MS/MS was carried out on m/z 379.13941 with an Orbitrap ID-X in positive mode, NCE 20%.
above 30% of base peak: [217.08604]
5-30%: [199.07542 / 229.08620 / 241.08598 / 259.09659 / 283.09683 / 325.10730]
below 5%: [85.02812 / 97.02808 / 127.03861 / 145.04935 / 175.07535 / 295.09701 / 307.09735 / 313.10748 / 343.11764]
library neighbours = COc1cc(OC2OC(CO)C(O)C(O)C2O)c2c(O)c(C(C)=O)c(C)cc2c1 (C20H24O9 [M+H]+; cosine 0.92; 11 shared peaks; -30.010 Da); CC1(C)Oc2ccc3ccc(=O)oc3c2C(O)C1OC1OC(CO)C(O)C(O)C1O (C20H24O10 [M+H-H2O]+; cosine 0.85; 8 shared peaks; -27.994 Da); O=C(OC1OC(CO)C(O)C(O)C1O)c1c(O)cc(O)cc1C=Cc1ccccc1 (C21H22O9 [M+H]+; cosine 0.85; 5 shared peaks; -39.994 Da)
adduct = [M+H]+
formula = C19H22O8
neutral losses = C6H10O5 (an anhydrohexose) to 217.08604, C6H12O6 (a hexose) to 199.07542
smiles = CC(=O)c1c(C)cc2cccc(O)c2c1OC1OC(CO)C(O)C(O)C1O
